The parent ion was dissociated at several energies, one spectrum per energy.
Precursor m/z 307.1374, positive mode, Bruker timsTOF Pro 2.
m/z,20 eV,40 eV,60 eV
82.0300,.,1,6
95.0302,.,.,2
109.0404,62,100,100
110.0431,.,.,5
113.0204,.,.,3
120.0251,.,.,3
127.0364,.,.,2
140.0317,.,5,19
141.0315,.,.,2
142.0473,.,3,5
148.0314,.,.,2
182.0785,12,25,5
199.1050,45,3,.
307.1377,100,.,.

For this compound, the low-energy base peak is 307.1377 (C15H17F2N4O+) and the high-energy base peak is 109.0404 (C5H5N2O+).
Q: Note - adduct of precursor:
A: [M+H]+
Q: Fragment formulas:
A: 199.1050 C10H13F2N2+; 182.0785 C10H10F2N+; 140.0317 C7H4F2N+; 109.0404 C5H5N2O+
Q: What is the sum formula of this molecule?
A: C15H16F2N4O
Q: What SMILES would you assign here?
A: Cc1[nH]ncc1C(=O)NC1CCN(c2ccc(F)cc2F)C1
Q: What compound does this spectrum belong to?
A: N-[1-(2,4-difluorophenyl)pyrrolidin-3-yl]-5-methyl-1H-pyrazole-4-carboxamide
